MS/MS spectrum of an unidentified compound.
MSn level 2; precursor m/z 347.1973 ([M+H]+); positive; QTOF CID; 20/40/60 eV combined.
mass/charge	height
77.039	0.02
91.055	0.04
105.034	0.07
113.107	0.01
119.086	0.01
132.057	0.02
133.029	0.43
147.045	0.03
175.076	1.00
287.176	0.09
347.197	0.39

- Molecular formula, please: C19H26N2O4
- Tentative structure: CC(CC(=O)O)N1CCN(C(=O)c2cccc3c2OCC3(C)C)CC1
